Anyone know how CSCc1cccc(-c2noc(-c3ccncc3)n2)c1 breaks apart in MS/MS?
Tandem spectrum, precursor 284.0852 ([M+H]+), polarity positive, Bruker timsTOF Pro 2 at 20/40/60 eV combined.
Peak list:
+++ (> 30 %) at m/z 236.0827 [C14H10N3O+],79.0425 [C5H5N+],208.0876 [C13H10N3+],284.0859 [C15H14N3OS+].
++ (5–30 %) at m/z 131.0610 [C8H7N2+],106.0294,78.0347 [C5H4N+],207.0797.
